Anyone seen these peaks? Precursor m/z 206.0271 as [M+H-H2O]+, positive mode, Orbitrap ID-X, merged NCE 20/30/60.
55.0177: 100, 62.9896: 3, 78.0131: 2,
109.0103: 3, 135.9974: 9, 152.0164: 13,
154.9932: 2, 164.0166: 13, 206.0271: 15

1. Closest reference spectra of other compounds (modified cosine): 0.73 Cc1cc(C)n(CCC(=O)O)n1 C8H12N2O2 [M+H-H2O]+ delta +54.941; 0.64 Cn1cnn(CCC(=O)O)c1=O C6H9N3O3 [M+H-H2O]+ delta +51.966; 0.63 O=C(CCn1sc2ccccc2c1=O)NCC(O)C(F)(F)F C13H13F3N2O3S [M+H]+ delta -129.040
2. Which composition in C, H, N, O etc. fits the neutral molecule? C10H9NO3S
3. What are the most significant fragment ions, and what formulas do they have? 164.0166 C8H6NOS+, 152.0164 C7H6NOS+, 55.0177 C3H3O+
4. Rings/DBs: 7
5. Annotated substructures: carboxylic acid; benzene ring
6. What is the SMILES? O=C(O)CCn1sc2ccccc2c1=O
